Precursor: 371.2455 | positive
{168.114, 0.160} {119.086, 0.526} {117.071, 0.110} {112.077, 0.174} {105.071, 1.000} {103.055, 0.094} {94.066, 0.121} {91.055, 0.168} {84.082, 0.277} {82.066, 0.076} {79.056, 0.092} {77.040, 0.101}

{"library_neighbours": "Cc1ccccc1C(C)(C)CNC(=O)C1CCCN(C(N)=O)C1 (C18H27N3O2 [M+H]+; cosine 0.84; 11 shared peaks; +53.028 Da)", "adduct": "[M+H]+", "neutral_mass": "370.2369", "candidate_formulas": "C11H31FN10OS (-1.3 ppm), C15H32F2N4O4 (-2.5 ppm), C12H32FN8O2P (+3.3 ppm), C21H30N4O2 (+3.6 ppm), C15H35FN4O3S (-8.6 ppm); 33 CHNOPSFCl formulas within 10 ppm", "formula": "C21H30N4O2", "diagnostic_ions": "91.055 = benzyl/tropylium, 84.082 = tetrahydropyridinium (piperidine type), 77.040 = phenyl", "groups": "urea, benzene ring, piperidine", "smiles": "Cc1cccc(C(NC(=O)N2CCC(c3nc(C)no3)CC2)C(C)(C)C)c1", "instrument": "Bruker timsTOF Pro 2", "collision_energy": "60 eV", "ccs": "196.2"}
